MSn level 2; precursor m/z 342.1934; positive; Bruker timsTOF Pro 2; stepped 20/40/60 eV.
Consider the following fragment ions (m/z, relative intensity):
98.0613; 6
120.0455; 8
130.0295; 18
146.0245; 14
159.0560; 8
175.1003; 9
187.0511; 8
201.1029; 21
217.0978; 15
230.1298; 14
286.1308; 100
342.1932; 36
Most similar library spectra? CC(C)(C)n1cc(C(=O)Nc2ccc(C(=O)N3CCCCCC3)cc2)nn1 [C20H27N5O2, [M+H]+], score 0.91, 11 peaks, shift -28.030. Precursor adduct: [M+H]+. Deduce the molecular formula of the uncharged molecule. C18H23N5O2. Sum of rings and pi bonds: 10. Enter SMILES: CC(C)(C)n1cc(C(=O)Nc2ccc(C(=O)N3CCCC3)cc2)nn1. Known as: 1-tert-butyl-N-[4-(pyrrolidine-1-carbonyl)phenyl]-1H-1,2,3-triazole-4-carboxamide.
